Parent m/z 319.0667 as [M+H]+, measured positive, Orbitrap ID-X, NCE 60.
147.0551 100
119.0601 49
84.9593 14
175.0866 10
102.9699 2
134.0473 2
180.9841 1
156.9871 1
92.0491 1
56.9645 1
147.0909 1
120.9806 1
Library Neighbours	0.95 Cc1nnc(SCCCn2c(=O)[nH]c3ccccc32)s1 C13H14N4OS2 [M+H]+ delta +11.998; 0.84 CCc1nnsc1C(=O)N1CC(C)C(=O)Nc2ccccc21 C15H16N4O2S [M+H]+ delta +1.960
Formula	C16H15ClN2OS
Precursor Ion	C16H16ClN2OS+
Name	1-{3-[(4-chlorophenyl)sulfanyl]propyl}-1,3-dihydro-2H-benzimidazol-2-one
Smiles	O=c1[nH]c2ccccc2n1CCCSc1ccc(Cl)cc1
